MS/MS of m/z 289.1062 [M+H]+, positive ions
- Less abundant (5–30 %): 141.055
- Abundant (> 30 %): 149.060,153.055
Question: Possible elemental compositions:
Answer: C11H16F4O4 (+1.6 ppm), C14H18F2O2S (-2.2 ppm), C16H16O5 (-3.0 ppm), C8H18ClFN4O4 (-3.9 ppm); 18 CHNOPSFCl formulas within 5 ppm
Question: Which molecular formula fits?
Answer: C16H16O5
Question: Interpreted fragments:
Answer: 153.055 C8H9O3+; 149.060 C9H9O2+; 141.055 C7H9O3+
Question: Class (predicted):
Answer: Linear 1,3-diarylpropanoids
Question: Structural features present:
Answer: ketone; phenol; methoxy; benzene ring
Question: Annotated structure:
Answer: COc1cc(O)cc(O)c1CCC(=O)c1ccc(O)cc1
Question: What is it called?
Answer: Loureirin D
Question: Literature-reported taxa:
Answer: Dracaena cochinchinensis
Question: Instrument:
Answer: Orbitrap ID-X
Question: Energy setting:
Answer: NCE 15
